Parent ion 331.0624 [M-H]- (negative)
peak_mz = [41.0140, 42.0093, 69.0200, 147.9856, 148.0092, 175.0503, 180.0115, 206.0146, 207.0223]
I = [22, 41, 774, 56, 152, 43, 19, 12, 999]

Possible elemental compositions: C7H18Cl2N8OS (-1.4 ppm), C13H12N6O3S (+1.6 ppm), C14H14F2O7 (-3.3 ppm), C12H13F5O5 (+4.1 ppm), C10H11ClF2N8O (-4.7 ppm); 51 CHNOPSFCl formulas within 5 ppm. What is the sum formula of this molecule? C13H12N6O3S. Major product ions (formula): 207.0223 C9H7N2O2S-; 147.9856 C7H2NOS-; 69.0200 CHN4-. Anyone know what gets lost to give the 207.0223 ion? C4H4N4O. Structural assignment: COC(=O)c1ccc2nc(NC(=O)CCn3cnnn3)sc2c1. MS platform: Orbitrap ID-X. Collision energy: NCE 60.
